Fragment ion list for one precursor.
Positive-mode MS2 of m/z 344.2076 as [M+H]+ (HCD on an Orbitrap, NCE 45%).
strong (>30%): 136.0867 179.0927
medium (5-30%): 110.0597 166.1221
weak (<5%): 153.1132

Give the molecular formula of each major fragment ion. 179.0927 C8H11N4O+; 136.0867 C7H10N3+; 110.0597 C6H8NO+
Neutral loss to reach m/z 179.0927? C10H15NO
Assigned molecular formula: C18H25N5O2
In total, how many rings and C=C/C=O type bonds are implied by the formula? 9
Which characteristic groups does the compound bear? urea, benzene ring
Write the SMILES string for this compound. Cc1nc2n(n1)CC(NC(=O)Nc1cccc(OCC(C)C)c1)CC2
